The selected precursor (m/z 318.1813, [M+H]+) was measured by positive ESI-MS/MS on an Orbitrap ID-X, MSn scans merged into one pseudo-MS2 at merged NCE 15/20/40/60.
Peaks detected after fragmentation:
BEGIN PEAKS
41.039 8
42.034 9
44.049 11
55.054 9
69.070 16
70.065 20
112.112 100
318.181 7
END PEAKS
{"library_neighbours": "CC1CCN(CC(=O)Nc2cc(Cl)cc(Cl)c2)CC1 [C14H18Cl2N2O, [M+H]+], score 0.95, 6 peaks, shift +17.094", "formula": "C17H23N3O3", "groups": "methoxy, tertiary amine, benzene ring, piperidine", "smiles": "n1c(-c2ccc(OC)c(OC)c2)noc1CN1CCC(C)CC1"}
